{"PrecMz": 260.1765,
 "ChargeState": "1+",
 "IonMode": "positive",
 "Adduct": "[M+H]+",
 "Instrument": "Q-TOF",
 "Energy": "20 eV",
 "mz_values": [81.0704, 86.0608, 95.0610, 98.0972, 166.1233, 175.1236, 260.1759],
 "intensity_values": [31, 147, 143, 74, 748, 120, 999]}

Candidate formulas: C12H22FN3O2 (-1.5 ppm), C15H21N3O (+2.9 ppm), C8H18FN9 (+8.9 ppm); 6 CHNOPSFCl formulas within 10 ppm. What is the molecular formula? C15H21N3O. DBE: 7. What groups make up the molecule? amide, pyridine. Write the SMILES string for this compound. O=C(NC1CCC(Nc2ccccn2)CC1)C1CC1.
